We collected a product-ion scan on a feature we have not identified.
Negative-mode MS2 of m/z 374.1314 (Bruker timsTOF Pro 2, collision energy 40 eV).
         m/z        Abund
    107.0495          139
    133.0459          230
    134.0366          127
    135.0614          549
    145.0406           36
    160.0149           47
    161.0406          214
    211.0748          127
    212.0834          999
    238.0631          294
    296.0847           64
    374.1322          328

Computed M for [M-H]-: 374.1314 + 1.0073 = 375.1387
Of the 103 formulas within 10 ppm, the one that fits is C22H18FN3O2 (+1.0 ppm, RDBE 15).
Proposed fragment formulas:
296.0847 C16H11FN3O2-, loss of benzene (C6H6)
238.0631 C13H8N3O2-, loss of C9H9F
212.0834 C12H10N3O-, loss of C10H7FO
161.0406 C10H6FO-, loss of C12H11N3O
135.0614 C9H8F-, loss of C13H9N3O2
133.0459 C9H6F-, loss of C13H11N3O2
107.0495 C7H7O-, loss of C15H10FN3O
Substructure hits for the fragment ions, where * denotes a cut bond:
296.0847 *C(=O)Nc1ccc(NC(=O)C2CC2c2ccc(F)cc2)cn1
238.0631 *C(=O)Nc1ccc(NC(=O)c2ccccc2)nc1
212.0834 *Nc1ccc(NC(=O)c2ccccc2)nc1
161.0406 *C(=O)C1CC1c1ccc(F)cc1
Structure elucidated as O=C(Nc1ccc(NC(=O)C2CC2c2ccc(F)cc2)cn1)c1ccccc1; its formula is C22H18FN3O2.
